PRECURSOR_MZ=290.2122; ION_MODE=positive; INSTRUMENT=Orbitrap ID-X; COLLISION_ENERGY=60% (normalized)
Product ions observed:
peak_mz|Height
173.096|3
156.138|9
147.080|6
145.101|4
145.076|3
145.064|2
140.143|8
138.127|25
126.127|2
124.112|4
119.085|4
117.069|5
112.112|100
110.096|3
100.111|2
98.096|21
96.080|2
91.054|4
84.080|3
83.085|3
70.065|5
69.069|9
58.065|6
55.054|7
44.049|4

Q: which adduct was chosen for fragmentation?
[M+H]+
exact_mass_neutral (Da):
289.2042
What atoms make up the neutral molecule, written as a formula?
C18H27NO2
Functional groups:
alcohol; tertiary amine; benzene ring; piperidine
What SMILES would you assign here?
c12cc(OCC(O)CN3CCCC(C)C3)ccc1CCC2
